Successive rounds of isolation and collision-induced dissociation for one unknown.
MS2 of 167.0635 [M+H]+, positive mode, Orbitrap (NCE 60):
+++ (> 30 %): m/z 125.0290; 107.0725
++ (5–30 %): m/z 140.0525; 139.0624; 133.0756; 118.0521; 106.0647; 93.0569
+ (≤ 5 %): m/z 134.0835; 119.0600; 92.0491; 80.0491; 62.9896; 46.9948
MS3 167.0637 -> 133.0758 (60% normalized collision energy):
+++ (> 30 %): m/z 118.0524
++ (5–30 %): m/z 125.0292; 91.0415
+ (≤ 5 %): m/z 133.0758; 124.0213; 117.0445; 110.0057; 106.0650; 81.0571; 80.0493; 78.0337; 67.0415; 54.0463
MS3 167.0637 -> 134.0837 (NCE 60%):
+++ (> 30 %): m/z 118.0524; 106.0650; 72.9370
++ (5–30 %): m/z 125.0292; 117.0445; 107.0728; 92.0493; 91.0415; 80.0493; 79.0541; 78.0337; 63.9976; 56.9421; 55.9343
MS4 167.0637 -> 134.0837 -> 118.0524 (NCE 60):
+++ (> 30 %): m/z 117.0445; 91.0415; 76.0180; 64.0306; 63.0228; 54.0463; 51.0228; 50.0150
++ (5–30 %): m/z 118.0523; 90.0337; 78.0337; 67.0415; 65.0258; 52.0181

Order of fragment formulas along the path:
C8H11N2S+ -(H2S)-> C8H9N2+
C8H11N2S+ -(HS)-> C8H10N2+ -(CH4)-> C7H6N2+
Formula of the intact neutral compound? C8H10N2S. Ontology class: Pyridines and derivatives. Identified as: ethionamide. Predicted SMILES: CCc1cc(C(=N)S)ccn1.
